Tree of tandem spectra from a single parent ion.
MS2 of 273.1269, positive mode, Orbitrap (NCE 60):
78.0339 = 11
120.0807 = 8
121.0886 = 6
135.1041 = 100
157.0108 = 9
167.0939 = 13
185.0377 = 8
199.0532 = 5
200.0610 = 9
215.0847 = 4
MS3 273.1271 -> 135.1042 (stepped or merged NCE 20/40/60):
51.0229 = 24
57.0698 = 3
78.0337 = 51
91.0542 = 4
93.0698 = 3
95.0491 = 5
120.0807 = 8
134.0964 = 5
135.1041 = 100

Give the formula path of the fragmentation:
C12H21N2O3S+ -(C3H8NO3S)-> C9H13N+
adduct	[M+H]+
formula	C12H20N2O3S
smiles	CC(O)CNS(=O)(=O)c1ccc(C(C)(C)C)nc1
